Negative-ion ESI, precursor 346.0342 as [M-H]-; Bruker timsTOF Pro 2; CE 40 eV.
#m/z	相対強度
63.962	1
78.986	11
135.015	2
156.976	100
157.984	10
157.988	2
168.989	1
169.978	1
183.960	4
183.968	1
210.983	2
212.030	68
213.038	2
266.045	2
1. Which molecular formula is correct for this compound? C14H18ClNO3S2
2. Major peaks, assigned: 212.030 C10H11ClNS-, 157.984 C6H5ClNS-, 78.986 CH3O2S-
3. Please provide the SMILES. CC1CCN(C(=O)CCS(C)(=O)=O)c2cc(Cl)ccc2S1
